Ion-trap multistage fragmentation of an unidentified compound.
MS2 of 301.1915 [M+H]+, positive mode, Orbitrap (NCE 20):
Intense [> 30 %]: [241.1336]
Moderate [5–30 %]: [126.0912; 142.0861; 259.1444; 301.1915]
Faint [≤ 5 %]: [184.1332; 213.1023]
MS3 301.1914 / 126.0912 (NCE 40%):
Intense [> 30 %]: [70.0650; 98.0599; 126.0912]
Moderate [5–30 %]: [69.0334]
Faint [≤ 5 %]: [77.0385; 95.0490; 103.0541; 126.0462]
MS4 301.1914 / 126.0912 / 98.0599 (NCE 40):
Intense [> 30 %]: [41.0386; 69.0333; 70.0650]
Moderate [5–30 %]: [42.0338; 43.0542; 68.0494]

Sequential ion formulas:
C18H25N2O2+, minus C11H13NO gives C7H12NO+, minus C2H4 gives C5H8NO+
What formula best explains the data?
C18H24N2O2
Candidate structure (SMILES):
CC(C)OCCCN1C(=O)CCC1c1c[nH]c2ccccc12
